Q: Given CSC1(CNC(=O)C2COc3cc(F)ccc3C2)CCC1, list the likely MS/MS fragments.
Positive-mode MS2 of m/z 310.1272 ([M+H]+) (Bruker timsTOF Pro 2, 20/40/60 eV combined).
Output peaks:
67.055[4], 77.039[8], 84.081[44], 103.055[38], 115.058[31], 123.061[39], 151.056[55], 179.051[6], 196.078[3], 262.124[100], 310.129[12]
Collision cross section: 168.9
